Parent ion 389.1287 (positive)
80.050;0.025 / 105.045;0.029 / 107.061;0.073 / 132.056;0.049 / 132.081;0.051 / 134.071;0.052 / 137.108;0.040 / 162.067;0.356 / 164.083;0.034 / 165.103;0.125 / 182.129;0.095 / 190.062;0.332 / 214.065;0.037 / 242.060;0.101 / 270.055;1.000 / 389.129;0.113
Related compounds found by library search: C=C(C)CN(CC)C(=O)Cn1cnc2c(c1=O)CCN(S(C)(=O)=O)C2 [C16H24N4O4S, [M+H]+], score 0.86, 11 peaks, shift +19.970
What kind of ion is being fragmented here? [M+H]+
Formulas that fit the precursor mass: C17H18FN6O2P (+0.3 ppm), C16H25N2O5PS (-1.9 ppm), C18H20N4O4S (+2.3 ppm), C14H24F3N2O3PS (+4.4 ppm), C14H24Cl2F2N4O2 (-7.8 ppm); 152 CHNOPSFCl formulas within 10 ppm
Which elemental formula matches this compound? C18H20N4O4S
Which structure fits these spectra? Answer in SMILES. CS(=O)(=O)N1CCc2c(ncn(CC(=O)N3CCc4ccccc43)c2=O)C1
Instrument: Bruker timsTOF Pro 2
CE: 20/40/60 eV combined
Collision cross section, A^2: 195.9
